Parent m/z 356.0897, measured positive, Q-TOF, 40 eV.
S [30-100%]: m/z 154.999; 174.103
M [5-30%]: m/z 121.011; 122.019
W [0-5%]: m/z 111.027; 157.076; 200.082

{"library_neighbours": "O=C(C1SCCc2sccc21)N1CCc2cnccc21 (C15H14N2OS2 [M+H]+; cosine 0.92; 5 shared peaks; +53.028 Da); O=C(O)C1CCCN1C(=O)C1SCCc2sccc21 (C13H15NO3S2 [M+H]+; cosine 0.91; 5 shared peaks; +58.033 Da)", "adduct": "[M+H]+", "formula": "C18H17N3OS2", "groups": "amide; thioether; benzene ring; thiophene; imidazole", "smiles": "Cc1c[nH]c(-c2ccccc2NC(=O)C2SCCc3sccc32)n1"}
